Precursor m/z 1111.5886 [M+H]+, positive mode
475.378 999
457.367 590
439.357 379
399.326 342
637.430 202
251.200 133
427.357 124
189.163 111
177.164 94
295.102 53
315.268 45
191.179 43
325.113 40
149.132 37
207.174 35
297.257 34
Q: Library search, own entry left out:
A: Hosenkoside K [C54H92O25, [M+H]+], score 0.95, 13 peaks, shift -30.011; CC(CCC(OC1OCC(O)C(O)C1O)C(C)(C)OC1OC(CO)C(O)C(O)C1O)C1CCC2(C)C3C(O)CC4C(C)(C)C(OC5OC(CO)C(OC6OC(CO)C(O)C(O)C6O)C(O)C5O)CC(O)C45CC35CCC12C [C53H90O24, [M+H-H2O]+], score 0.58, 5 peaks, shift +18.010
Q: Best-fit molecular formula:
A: C53H90O24
Q: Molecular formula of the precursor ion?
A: C53H91O24+
Q: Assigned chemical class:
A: Lipids and lipid-like molecules > Prenol lipids
Q: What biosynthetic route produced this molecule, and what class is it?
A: Terpenoids; Triterpenoids
Q: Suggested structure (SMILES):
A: CC(COC1OC(CO)C(O)C(O)C1O)C1CCC2(CCC3(C)C(CCC4C5(C)CCC(OC6OC(CO)C(O)C(O)C6OC6OCC(O)C(O)C6O)C(C)(COC6OC(CO)C(O)C(O)C6O)C5CCC43C)C2O)CO1
Q: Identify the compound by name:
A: Hosenkoside M
Q: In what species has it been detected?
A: Impatiens balsamina
Q: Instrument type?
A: Orbitrap ID-X
Q: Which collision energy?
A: NCE 15%
